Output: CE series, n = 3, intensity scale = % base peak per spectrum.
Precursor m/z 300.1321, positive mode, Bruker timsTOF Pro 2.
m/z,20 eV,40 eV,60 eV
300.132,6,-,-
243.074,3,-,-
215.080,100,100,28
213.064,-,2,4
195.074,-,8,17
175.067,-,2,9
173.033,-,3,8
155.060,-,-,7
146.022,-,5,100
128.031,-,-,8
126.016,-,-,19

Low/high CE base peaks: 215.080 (C10H10F3N2+) / 146.022 (C6H3F3N+).
Question: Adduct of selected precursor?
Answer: [M+H]+
Question: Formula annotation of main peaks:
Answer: 215.080 C10H10F3N2+; 146.022 C6H3F3N+
Question: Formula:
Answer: C14H16F3N3O
Question: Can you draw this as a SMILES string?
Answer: O=C(NC1CC1)C1CCCN1c1cccc(C(F)(F)F)n1
